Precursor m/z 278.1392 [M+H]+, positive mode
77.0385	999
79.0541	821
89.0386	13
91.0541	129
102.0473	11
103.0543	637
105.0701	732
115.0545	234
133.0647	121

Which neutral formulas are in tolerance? C15H19NO4 (+1.9 ppm), C10H20ClN5O2 (+4.9 ppm), C16H20FNS (+6.8 ppm); 15 CHNOPSFCl formulas within 10 ppm. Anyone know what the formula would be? C15H19NO4. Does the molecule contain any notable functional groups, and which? carboxylic acid; amide; methoxy; benzene ring; pyrrolidine. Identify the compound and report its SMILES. CCc1ccccc1C(=O)N1CCC(OC)(C(=O)O)C1. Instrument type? Bruker timsTOF Pro 2. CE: 60 eV. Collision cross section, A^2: 161.1.
